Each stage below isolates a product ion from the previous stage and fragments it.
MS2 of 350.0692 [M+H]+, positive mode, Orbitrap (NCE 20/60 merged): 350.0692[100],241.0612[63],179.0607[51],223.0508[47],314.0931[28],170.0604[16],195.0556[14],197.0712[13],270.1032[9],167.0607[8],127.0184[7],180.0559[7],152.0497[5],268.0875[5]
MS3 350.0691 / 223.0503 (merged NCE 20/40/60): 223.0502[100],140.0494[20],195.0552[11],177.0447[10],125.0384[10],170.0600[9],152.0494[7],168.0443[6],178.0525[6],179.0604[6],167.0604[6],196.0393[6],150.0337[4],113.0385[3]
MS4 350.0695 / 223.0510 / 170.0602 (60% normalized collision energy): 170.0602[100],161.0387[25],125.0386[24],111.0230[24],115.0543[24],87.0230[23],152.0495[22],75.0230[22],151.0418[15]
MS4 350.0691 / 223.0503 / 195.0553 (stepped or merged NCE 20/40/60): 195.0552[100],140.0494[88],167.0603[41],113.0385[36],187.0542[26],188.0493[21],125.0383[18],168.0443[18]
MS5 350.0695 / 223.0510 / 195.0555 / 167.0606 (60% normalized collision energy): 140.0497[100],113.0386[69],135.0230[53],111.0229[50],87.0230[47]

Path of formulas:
C19H13ClN3O2+, minus C6H6ClN gives C13H7N2O2+, minus CO gives C12H7N2O+, minus CO gives C11H7N2+
1. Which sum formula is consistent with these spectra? C19H12ClN3O2
2. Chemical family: Diazanaphthalenes / Naphthyridines
3. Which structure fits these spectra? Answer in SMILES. O=C(O)c1ccc2c(c1)nc(Nc1cccc(Cl)c1)c1ccncc12
4. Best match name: Silmitasertib
